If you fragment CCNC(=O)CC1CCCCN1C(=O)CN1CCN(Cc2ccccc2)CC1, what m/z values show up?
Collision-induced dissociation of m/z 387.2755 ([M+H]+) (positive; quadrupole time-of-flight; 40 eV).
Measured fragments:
strong (>30%): 189.140
medium (5-30%): 70.065 91.054 146.097
weak (<5%): 98.084
Collision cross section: 202.5
